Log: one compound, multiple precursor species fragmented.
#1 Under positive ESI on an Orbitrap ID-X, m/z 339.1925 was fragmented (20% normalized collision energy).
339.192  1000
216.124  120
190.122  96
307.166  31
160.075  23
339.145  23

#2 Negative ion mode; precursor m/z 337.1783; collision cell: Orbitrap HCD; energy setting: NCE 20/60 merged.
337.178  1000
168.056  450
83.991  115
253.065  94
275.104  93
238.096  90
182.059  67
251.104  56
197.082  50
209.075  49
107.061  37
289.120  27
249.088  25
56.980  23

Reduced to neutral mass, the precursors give 338.1852 from 339.1925 as [M+H]+; 338.1856 from 337.1783 as [M-H]-.
Q: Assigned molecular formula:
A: C18H22N6O
Q: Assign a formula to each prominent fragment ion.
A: from the [M+H]+ precursor, 307.166 C17H19N6+, 216.124 C11H14N5+
Q: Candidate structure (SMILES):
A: c1(-c2cc(-c3nnc(N4CCC(OC)CC4)n3C)[nH]n2)ccccc1
Q: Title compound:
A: 4-methoxy-1-[4-methyl-5-(3-phenyl-1H-pyrazol-5-yl)-4H-1,2,4-triazol-3-yl]piperidine
